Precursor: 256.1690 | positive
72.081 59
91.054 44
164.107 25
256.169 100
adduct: [M]+
formula: C17H22NO+
diagnostic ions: 91.054 = benzyl/tropylium
class: Benzenoids > Benzene and substituted derivatives > Phenylmethylamines
smiles: C[N+](C)(CCOc1ccccc1)Cc1ccccc1
name: Bephenium
instrument: Orbitrap ID-X
collision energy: 20% (normalized)
